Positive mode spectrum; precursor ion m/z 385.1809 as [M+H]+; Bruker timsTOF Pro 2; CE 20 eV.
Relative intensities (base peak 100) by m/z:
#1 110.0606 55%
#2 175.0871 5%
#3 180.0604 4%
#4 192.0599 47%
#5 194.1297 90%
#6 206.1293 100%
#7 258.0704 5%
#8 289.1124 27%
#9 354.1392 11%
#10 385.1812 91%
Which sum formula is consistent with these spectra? C19H24N6OS. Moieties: lactam, aniline nitrogen, thiophene, pyrazole, pyrimidine. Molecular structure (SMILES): CCc1cc2c(NCC3CC(=O)N(C)C3c3cnn(C)c3C)ncnc2s1.
